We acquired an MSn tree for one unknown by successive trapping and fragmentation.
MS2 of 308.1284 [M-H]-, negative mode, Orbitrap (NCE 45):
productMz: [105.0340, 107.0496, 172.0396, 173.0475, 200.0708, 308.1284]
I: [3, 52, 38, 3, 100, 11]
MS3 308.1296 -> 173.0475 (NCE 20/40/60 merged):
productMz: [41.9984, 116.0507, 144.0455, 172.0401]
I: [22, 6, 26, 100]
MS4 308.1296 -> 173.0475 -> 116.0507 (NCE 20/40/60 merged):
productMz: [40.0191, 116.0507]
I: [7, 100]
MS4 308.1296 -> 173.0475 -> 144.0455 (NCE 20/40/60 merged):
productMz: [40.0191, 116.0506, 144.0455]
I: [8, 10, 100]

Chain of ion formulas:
C19H18NO3- -(C9H11O)-> C10H7NO2- -(C2HO2)-> C8H6N-
C19H18NO3- -(C9H11O)-> C10H7NO2- -(CHO)-> C9H6NO-
1. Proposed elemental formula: C19H19NO3
2. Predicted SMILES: O=c1c(CCCOCc2ccccc2)c(O)[nH]c2ccccc12
